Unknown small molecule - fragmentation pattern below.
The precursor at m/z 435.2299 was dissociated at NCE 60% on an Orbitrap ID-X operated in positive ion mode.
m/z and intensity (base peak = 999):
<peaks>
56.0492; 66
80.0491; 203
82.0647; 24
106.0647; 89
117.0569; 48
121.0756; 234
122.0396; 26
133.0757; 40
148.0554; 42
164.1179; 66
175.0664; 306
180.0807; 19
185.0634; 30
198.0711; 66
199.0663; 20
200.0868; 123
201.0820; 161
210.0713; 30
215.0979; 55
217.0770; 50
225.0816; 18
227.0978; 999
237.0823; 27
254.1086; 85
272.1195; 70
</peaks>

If [M+H]+ is correct, the neutral compound is 435.2299 - 1.0073 = 434.2226 Da.
Mass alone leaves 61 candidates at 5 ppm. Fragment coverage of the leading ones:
C24H35FN2S2 +0.1 ppm, 88%
C17H35N6O3PS -0.6 ppm, 94%
C24H27FN6O -1.0 ppm, 100%
C18H35ClN6O2S -1.0 ppm, 97%
C23H31FN2O5 +2.1 ppm, 90%
best_formula=C24H27FN6O ppm_error=-1.0 rdbe=14
Interpretation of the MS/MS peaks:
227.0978 C14H12FN2+, loss of C10H16N4O
201.0820 C12H10FN2+, loss of C12H18N4O
200.0868 C13H11FN+, loss of C11H17N5O
175.0664 C10H8FN2+, loss of C14H20N4O
121.0756 C7H9N2+, loss of C17H19FN4O
106.0647 C7H8N+, loss of C17H20FN5O
80.0491 C5H6N+, loss of C19H22FN5O
Bond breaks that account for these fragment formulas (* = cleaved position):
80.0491 *c1ccccn1
Confirmed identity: 1-[1-(3-FLUOROPHENYL)-5-(PIPERIDIN-4-YL)-1H-PYRAZOLE-4-CARBONYL]-4-(PYRIDIN-2-YL)PIPERAZINE, C24H27FN6O, O=C(c1cnn(-c2cccc(F)c2)c1C1CCNCC1)N1CCN(c2ccccn2)CC1
